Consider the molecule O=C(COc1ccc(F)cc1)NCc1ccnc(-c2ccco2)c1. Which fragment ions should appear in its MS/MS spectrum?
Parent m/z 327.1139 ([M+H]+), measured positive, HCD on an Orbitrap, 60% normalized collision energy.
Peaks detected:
# High [>30%]
159.0676	173.0707	186.0548
# Mid [5-30%]
145.0757
# Low [<5%]
118.0648	130.0648
